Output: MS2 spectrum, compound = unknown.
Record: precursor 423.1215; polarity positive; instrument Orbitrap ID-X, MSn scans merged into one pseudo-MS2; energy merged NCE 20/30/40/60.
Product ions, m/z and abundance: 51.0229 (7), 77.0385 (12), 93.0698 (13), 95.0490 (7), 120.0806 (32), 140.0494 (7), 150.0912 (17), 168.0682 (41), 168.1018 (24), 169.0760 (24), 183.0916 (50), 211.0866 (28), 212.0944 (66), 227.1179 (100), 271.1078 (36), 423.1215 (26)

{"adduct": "[M+H]+", "neutral_mass": "422.1146", "formula": "C22H19ClN4O3", "rdbe": "15", "groups": "methoxy, benzene ring, pyridine, aryl chloride", "smiles": "COc1c(C)cnc(Cn2cccc(-c3nc(-c4ccccc4Cl)no3)c2=O)c1C"}
